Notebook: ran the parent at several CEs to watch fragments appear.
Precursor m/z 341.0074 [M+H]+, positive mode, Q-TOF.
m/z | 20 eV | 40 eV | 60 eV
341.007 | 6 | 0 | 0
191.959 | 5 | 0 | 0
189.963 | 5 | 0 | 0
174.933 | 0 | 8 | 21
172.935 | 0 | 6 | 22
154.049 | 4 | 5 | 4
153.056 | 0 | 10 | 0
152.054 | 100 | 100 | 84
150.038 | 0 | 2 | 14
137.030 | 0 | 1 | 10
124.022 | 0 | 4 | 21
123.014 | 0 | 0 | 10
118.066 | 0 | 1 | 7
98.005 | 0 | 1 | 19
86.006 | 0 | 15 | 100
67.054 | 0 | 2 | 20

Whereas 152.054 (C8H10NS+) is the most intense fragment under gentle conditions, 86.006 (C3H4NS+) prevails under harsh ones.
- Formula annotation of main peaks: 172.935 C4H2BrN2O+; 152.054 C8H10NS+; 150.038 C8H8NS+; 137.030 C7H7NS+; 124.022 C6H6NS+; 98.005 C4H4NS+; 86.006 C3H4NS+; 67.054 C5H7+
- Give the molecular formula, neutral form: C12H13BrN4OS
- Can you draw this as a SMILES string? C1CCC(NC(=O)c2[nH]ncc2Br)(c2nccs2)C1
- Identify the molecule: 4-bromo-N-[1-(1,3-thiazol-2-yl)cyclopentyl]-1H-pyrazole-5-carboxamide
